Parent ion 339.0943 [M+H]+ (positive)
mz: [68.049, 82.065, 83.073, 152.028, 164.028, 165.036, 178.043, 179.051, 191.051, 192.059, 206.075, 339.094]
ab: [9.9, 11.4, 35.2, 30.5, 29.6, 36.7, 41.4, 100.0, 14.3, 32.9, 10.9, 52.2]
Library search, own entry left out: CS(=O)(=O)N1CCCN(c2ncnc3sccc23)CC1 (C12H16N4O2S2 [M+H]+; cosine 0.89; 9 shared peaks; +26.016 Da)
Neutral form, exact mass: 338.0871
Candidate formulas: C14H18N4O2S2 (-0.3 ppm), C13H17ClF6O (-0.6 ppm), C24H15Cl (+2.4 ppm), C11H19FN4O3S2 (-3.7 ppm), C22H11FN2O (+4.4 ppm); 53 CHNOPSFCl formulas within 5 ppm
Elemental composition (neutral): C14H18N4O2S2
Give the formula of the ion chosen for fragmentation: C14H19N4O2S2+
Which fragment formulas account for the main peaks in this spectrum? 192.059 C9H10N3S+, 191.051 C9H9N3S+, 179.051 C8H9N3S+, 178.043 C8H8N3S+, 165.036 C7H7N3S+, 164.028 C7H6N3S+, 152.028 C6H6N3S+, 83.073 C5H9N+
Suggested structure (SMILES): O=S(=O)(C1CC1)N1CCCN(c2ncnc3sccc23)CC1
Can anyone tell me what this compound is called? 1-(cyclopropanesulfonyl)-4-{thieno[2,3-d]pyrimidin-4-yl}-1,4-diazepane
MS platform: Orbitrap ID-X
Energy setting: 45% (normalized)
